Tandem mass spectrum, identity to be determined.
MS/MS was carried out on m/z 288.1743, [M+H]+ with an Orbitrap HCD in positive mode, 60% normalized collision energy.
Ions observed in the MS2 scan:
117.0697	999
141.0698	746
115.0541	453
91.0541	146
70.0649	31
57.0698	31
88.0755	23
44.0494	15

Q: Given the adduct [M+H]+, what is the neutral mass? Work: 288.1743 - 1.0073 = 287.1670 Da.
Accurate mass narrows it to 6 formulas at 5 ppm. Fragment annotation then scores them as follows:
C11H19F2N7 +0.1 ppm, 50%
C13H22F5N -0.8 ppm, 3%
C13H25N3O2S +1.0 ppm, 10%
C21H21N -1.3 ppm, 99%
C8H20F3N7O -3.9 ppm, 75%
Note: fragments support C21H21N best. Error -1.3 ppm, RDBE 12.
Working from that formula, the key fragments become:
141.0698 C11H9+, loss of C10H13N
117.0697 C9H9+, loss of C12H13N
115.0541 C9H7+, loss of C12H15N
91.0541 C7H7+, loss of C14H15N; benzyl/tropylium
70.0649 C4H8N+, loss of C17H14
Structural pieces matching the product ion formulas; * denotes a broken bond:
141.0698 *Cc1cccc2ccccc12
117.0697 *CC=Cc1ccccc1
115.0541 *CC=Cc1ccccc1
70.0649 *C=CCN(*)C
Thus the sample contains Naftifine (C21H21N), drawn as CN(CC=Cc1ccccc1)Cc1cccc2ccccc12.
Which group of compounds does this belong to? Benzenoids > Naphthalenes
